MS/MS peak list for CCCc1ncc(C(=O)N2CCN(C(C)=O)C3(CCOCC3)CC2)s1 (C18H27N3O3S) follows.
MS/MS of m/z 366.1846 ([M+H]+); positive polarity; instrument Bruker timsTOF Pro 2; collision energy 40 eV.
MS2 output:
low (up to 5%): 165.138	154.123	93.070	199.070. mid (5 to 30%): 81.070	85.076	86.060	97.076	214.101	256.112	195.150	196.090. high (over 30%): 154.033	197.075	126.038.
Collision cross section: 188.2
